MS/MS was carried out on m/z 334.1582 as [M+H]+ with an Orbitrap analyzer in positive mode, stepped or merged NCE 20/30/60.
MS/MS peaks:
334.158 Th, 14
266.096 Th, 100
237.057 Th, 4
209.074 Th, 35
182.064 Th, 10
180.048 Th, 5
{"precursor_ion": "C17H24N3O2S+", "formula": "C17H23N3O2S", "rdbe": "8", "groups": "thioether, pyridine, pyrimidine", "smiles": "CCCc1cnc2c(c1SC1CCCC1)c(=O)n(C)c(=O)n2C"}
